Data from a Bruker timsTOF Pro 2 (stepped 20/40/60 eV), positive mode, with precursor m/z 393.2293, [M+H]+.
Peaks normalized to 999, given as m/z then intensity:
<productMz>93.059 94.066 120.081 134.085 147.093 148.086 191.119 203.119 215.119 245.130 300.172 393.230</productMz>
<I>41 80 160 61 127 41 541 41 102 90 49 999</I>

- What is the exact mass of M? 392.2212
- Ion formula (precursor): C23H29N4O2+
- Assign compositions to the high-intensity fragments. 245.130 C14H17N2O2+; 215.119 C13H15N2O+; 191.119 C11H15N2O+; 147.093 C9H11N2+; 120.081 C8H10N+
- Looking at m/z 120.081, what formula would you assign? C8H10N+
- Neutral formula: C23H28N4O2
- Compound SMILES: COc1cccc(-n2nc(C)c(C3COCCN3Cc3ccnc(C)c3)c2C)c1
